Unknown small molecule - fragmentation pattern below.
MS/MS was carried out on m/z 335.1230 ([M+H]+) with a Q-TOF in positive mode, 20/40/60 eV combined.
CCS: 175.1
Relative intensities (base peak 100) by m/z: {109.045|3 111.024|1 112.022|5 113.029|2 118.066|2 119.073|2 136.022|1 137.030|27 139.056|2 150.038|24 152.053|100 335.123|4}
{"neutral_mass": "334.1151", "precursor_ion": "C17H20FN2O2S+", "fragments": "152.053 C8H10NS+, 150.038 C8H8NS+, 137.030 C7H7NS+, 112.022 C5H6NS+, 109.045 C7H6F+", "diagnostic_ions": "109.045 = fluorobenzyl", "formula": "C17H19FN2O2S", "rdbe": "9", "groups": "amide, methoxy, benzene ring, thiazole, aryl fluoride", "smiles": "COc1ccc(F)cc1CC(=O)NC(c1nc(C)cs1)C1CC1", "name": "N-[cyclopropyl(4-methyl-1,3-thiazol-2-yl)methyl]-2-(5-fluoro-2-methoxyphenyl)acetamide"}
